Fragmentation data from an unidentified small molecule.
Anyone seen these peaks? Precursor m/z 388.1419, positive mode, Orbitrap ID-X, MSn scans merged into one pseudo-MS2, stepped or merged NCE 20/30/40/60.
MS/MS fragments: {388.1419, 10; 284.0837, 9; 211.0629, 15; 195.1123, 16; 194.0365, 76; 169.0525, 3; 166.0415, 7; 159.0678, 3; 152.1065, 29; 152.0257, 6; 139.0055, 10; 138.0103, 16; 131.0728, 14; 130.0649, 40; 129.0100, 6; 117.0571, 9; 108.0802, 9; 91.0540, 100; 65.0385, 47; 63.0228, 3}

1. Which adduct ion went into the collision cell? [M+H]+
2. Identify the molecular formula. C20H22ClN3O3
3. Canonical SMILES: O=C(NC1CC(=O)N(c2ccc(Cl)cc2)C1)N(CCO)Cc1ccccc1
